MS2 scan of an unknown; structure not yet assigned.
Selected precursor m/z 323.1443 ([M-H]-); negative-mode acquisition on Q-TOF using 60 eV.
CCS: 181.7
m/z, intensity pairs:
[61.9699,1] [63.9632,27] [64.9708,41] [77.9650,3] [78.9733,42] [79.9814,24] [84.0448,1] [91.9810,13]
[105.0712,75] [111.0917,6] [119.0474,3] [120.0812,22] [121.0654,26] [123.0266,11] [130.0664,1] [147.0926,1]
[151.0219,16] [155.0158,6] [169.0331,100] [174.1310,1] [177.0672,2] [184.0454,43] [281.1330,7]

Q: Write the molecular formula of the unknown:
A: C16H24N2O3S
Q: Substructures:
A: amide, sulfonamide, benzene ring, piperidine
Q: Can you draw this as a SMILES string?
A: CC(=O)N1CCC(CNS(=O)(=O)c2cc(C)ccc2C)CC1
